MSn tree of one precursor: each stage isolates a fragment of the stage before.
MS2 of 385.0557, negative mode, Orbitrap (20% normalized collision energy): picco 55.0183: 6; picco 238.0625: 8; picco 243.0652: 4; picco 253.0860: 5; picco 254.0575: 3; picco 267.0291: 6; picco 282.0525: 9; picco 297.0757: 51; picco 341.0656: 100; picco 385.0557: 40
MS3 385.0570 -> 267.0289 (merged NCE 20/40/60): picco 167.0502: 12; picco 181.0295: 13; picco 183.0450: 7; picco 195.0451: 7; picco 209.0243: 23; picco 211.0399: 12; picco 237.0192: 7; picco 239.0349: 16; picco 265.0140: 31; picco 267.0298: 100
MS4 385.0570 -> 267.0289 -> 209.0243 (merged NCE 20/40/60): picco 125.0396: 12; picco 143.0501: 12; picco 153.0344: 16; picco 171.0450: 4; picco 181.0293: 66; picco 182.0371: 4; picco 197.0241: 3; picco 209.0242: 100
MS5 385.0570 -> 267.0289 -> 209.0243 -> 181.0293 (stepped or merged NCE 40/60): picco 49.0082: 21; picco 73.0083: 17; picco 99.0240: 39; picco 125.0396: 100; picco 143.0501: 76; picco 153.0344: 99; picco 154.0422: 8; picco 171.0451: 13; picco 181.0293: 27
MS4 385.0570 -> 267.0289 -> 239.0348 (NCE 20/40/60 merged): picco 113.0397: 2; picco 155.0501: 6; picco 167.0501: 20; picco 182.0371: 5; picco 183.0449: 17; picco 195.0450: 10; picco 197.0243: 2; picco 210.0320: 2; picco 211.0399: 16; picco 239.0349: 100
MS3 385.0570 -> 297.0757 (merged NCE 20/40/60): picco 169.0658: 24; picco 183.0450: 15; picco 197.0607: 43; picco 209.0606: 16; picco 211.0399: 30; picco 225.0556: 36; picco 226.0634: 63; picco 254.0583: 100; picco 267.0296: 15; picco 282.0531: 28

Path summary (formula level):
C19H13O9- -(C4H6O4)-> C15H7O5- -(C2H2O2)-> C13H5O3- -(CO)-> C12H5O2-
C19H13O9- -(C4H6O4)-> C15H7O5- -(CO)-> C14H7O4-
C19H13O9- -(C2O4)-> C17H13O5-
How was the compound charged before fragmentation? [M-H]-
Determine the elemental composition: C19H14O9
In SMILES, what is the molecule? COc1cc(C)c2c(c1C=O)Oc1c(c(C)c(O)c3c1C(O)OC3=O)OC2=O
Can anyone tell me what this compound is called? Stictic acid
Organisms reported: Lobaria pulmonaria, Stereocaulon alpinum, Ramalina siliquosa, Lobaria scrobiculata, among others
